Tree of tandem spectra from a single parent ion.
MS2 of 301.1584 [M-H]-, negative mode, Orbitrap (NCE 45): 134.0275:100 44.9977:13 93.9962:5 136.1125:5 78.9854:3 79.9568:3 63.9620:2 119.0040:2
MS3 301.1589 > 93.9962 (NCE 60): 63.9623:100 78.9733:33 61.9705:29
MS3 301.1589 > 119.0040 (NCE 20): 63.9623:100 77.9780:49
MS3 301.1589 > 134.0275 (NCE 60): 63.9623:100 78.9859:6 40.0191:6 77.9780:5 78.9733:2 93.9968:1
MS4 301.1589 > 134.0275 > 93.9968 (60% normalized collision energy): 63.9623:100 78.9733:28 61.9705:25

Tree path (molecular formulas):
C14H25N2O3S- -(C13H21NO)-> CH4NO2S-
C14H25N2O3S- -(C11H20NO)-> C3H5NO2S-
C14H25N2O3S- -(C10H17NO)-> C4H8NO2S- -(C3H4)-> CH4NO2S-
Proposed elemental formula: C14H26N2O3S
Proposed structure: CC(C)(NS(C)(=O)=O)C(=O)N1CCC2(CCCC2)CC1
Which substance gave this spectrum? N-(1-{8-azaspiro[4.5]decan-8-yl}-2-methyl-1-oxopropan-2-yl)methanesulfonamide
